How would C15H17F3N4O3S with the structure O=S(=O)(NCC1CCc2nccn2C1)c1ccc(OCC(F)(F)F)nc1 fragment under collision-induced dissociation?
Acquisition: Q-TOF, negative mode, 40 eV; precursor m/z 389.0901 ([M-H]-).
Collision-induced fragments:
389.091,100%(C15H16F3N4O3S-) 185.003,90%(C6H5N2O3S-) 156.984,52% 255.007,35% 121.042,29% 239.995,22%(C7H5F3NO3S-) 176.033,21%(C7H5F3NO-) 77.966,8%(NO2S-) 109.018,8% 93.022,6% 121.078,5% 214.065,5%(C8H12N3O2S-) 157.993,5%(C5H4NO3S-) 171.994,4%
